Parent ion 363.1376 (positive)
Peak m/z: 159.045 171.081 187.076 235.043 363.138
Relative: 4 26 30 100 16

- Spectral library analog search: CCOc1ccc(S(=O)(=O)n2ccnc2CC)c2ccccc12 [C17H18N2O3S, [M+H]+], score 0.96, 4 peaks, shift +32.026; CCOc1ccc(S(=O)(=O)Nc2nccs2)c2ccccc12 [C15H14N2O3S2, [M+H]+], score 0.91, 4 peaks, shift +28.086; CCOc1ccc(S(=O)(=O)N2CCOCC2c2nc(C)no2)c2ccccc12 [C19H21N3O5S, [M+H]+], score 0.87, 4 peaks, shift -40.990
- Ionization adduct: [M+H]+
- Calculate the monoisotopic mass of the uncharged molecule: 362.1300
- Formula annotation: C18H22N2O4S
- Assign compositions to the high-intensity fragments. 235.043 C12H11O3S+, 171.081 C12H11O+
- How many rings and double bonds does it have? 9
- Structure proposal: C(C)Oc1ccc(S(=O)(=O)NC2CCN(C)C(=O)C2)c2ccccc12
- Which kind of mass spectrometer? Bruker timsTOF Pro 2
- Collision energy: 20 eV
- Collision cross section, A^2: 184.8
